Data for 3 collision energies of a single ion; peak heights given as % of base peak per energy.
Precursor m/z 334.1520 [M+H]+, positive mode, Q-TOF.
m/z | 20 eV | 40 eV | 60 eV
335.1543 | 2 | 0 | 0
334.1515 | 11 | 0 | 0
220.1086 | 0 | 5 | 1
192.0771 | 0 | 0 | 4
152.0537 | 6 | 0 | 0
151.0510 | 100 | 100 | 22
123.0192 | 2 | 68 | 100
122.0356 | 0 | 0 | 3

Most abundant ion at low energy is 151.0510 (C7H7N2O2+); at high energy it is 123.0192 (C5H3N2O2+).
FRAGMENTS: 151.0510 C7H7N2O2+, 123.0192 C5H3N2O2+
FORMULA: C15H19N5O4
SMILES: Cn1cc(OC2COCC2NC(=O)c2cnn3c2OCCC3)cn1
